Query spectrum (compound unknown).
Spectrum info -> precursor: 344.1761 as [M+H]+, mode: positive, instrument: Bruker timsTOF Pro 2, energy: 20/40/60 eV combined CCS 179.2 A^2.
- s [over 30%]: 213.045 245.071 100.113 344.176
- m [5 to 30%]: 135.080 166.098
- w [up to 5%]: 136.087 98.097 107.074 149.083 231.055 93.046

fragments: 245.071 C8H13N4O3S+, 213.045 C7H9N4O2S+, 166.098 C8H12N3O+, 149.083 C7H9N4+, 136.087 C7H10N3+, 100.113 C6H14N+, 98.097 C6H12N+
formula: C14H25N5O3S
rdbe: 5
smiles: COCc1nc2n(n1)CCCC2NS(=O)(=O)N1CCCC(C)C1
name: N-[2-(methoxymethyl)-5H,6H,7H,8H-[1,2,4]triazolo[1,5-a]pyridin-8-yl]-3-methylpiperidine-1-sulfonamide
